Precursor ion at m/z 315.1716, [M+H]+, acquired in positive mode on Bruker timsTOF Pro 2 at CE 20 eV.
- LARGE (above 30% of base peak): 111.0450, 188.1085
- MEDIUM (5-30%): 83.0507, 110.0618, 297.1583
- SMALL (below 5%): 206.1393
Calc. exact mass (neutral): 314.1630
Possible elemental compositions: C15H23FN2O4 (+0.4 ppm), C13H25F3N2OS (+1.1 ppm), C18H22N2O3 (+4.1 ppm), C13H20F2N6O (-7.5 ppm), C15H23F5O (-8.2 ppm); 36 CHNOPSFCl formulas within 10 ppm
Molecular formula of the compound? C18H22N2O3
Elemental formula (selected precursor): C18H23N2O3+
Annotated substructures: lactam, alcohol, secondary amine, benzene ring, furan
Proposed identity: 1-{3-[1-({[5-(hydroxymethyl)furan-2-yl]methyl}amino)ethyl]phenyl}pyrrolidin-2-one
2D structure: CC(NCc1ccc(CO)o1)c1cccc(N2CCCC2=O)c1
